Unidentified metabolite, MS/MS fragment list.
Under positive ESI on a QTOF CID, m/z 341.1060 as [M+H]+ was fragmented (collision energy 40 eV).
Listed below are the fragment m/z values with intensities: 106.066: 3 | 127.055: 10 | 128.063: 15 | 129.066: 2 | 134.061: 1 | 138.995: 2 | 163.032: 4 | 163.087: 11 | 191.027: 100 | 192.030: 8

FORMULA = C19H17ClN2O2
GROUPS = amide, aniline nitrogen, benzene ring, furan, aryl chloride
SMILES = CNC(=O)c1cccc(NCc2ccc(-c3ccccc3Cl)o2)c1
